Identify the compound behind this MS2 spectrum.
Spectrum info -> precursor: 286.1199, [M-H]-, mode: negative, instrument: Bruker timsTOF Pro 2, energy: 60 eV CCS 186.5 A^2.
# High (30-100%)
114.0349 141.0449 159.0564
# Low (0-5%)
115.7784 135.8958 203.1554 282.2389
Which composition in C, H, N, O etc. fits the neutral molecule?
C15H17N3O3
2D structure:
COC1CC(C(N)=O)N(C(=O)c2ccc3cc[nH]c3c2)C1
